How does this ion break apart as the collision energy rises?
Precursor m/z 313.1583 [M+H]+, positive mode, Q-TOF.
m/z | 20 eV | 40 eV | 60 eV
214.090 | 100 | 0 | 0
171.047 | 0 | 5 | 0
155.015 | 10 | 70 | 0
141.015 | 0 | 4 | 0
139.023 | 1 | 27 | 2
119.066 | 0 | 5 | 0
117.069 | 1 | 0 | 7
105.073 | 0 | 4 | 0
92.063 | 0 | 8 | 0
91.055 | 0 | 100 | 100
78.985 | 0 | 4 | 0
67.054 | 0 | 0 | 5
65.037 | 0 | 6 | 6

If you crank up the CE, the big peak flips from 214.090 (C10H16NO2S+) to 91.055 (C7H7+).
1. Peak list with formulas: 214.090 C10H16NO2S+; 139.023 C7H7OS+; 91.055 C7H7+
2. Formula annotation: C15H24N2O3S
3. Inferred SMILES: Cc1ccc(S(=O)(=O)CC(C)NC(=O)NC(C)(C)C)cc1
